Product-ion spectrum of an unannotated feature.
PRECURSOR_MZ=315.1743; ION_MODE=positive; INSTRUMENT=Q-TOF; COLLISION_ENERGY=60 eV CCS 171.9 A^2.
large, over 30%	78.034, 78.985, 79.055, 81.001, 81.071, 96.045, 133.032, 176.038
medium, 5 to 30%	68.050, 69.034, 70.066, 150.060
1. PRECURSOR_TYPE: [M+H]+
2. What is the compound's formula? C15H26N2O3S
3. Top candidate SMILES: CS(=O)(=O)C1CCN(C(=O)NCCC2=CCCCCC2)C1
